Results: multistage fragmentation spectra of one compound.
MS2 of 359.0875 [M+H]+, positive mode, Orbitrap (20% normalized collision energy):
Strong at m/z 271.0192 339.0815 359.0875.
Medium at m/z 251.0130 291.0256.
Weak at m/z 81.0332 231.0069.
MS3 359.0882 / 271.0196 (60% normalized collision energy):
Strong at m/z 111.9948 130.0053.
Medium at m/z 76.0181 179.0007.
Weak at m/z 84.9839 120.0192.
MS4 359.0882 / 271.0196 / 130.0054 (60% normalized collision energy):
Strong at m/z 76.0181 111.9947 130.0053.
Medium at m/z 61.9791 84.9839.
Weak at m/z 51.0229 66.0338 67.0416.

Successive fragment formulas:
C15H15ClF3N4O+, minus C5H9F gives C10H6ClF2N4O+
Formula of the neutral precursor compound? C15H14ClF3N4O
Tentative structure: FC(F)(F)c1c(C(=O)NC2CCCC2)cnn1-c1ncccc1Cl
